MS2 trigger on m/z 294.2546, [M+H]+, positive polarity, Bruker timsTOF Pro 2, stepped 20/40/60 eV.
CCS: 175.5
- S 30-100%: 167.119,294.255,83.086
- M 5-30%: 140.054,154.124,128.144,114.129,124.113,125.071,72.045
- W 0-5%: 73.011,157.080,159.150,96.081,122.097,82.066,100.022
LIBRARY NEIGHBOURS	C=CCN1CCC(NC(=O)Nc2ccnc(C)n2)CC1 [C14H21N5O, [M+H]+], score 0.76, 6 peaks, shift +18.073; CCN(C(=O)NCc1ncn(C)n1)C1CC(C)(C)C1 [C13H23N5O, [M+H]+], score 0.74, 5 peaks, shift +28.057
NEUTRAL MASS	293.2467
CANDIDATE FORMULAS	C14H32FN3O2 (-1.8 ppm), C17H31N3O (+2.1 ppm), C10H28FN9 (+7.3 ppm)
FORMULA	C17H31N3O
PRECURSOR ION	C17H32N3O+
SMILES	C1CCCC(N(CC)C(=O)NC2CCN(CC=C)CC2)C1
